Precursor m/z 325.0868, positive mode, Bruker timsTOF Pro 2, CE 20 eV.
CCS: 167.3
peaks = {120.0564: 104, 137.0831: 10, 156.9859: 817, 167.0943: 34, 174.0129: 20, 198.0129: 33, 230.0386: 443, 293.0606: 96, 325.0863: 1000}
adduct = [M+H]+
neutral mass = 324.0789
precursor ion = C14H15ClFN4O2+
fragments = 293.0606 C13H11ClFN4O+, 230.0386 C10H10ClFNO2+, 198.0129 C9H6ClFNO+, 156.9859 C7H3ClFO+
neutral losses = CH4O (methanol) to 293.0606
formula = C14H14ClFN4O2
smiles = COC1CC(c2ncn[nH]2)N(C(=O)c2ccc(F)cc2Cl)C1
